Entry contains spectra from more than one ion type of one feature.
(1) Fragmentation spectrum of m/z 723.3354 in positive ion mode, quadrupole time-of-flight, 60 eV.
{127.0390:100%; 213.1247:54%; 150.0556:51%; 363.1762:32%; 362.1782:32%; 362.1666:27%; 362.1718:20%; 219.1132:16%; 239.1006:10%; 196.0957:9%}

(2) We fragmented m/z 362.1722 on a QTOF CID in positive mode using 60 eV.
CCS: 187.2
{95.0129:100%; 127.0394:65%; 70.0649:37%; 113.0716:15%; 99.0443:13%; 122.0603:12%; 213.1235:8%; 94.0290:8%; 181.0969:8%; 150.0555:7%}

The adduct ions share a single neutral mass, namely 361.1641 from 723.3354 as [2M+H]+; 361.1649 from 362.1722 as [M+H]+.
formula: C18H23N3O5
fragments: from the [M+H]+ precursor, 127.0394 C6H7O3+; 113.0716 C5H9N2O+; 99.0443 C5H7O2+; 95.0129 C5H3O2+; 70.0649 C4H8N+
smiles: COC(=O)C1(C(=O)NC2CCN(C(=O)c3conc3C3CCC3)C2)CC1
